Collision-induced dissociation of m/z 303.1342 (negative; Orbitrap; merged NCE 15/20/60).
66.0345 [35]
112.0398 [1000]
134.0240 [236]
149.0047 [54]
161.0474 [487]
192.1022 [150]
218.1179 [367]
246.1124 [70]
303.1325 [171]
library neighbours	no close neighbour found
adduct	[M-H]-
formula	C16H20N2O4
smiles	CCCCOc1ccc(NC(=O)N2CC3CC2C(=O)O3)cc1
